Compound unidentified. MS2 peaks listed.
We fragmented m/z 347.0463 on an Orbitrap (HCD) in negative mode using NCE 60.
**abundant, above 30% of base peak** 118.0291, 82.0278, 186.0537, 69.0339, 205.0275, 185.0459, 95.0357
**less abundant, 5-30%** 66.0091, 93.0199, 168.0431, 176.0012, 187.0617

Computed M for [M-H]-: 347.0463 + 1.0073 = 348.0536
Accurate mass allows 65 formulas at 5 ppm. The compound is C16H14Cl2N4O (-2.6 ppm, 11 rings plus double bonds).
Assigned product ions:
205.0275 C9H6ClN4-, loss of C7H7ClO
186.0537 C9H6N4O-, loss of C7H7Cl2
185.0459 C9H5N4O-, loss of C7H8Cl2
118.0291 C7H4NO-, loss of C9H9Cl2N3
95.0357 C3H3N4-, loss of C13H10Cl2O
82.0278 C2H2N4-, loss of C14H11Cl2O
66.0091 C2N3-, loss of C14H13Cl2NO
It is N-{5-chloro-2-[(2-chlorobenzyl)oxy]benzyl}-1H-1,2,4-triazol-3-amine, C16H14Cl2N4O; SMILES string Clc1ccc(OCc2ccccc2Cl)c(CNc2ncn[nH]2)c1.
Similar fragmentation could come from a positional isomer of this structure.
